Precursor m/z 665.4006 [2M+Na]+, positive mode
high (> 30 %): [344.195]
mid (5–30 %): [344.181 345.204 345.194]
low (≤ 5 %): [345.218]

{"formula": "C17H27N3O3", "fragments": "344.195 C17H27N3NaO3+", "rdbe": "6", "instrument": "Bruker timsTOF Pro 2", "collision_energy": "60 eV", "ccs": "274.6"}
